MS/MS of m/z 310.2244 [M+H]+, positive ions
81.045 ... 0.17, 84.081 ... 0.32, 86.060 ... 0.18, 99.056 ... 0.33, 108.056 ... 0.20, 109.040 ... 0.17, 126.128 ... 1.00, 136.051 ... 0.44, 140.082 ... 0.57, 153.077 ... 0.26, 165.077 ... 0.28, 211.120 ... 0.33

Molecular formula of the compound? C15H27N5O2. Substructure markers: 84.081 = tetrahydropyridinium (piperidine type). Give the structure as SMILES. CC1CCN(CCNC(=O)Nc2cnn(CCOC)c2)CC1. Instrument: Bruker timsTOF Pro 2. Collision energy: 60 eV. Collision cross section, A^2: 181.5.
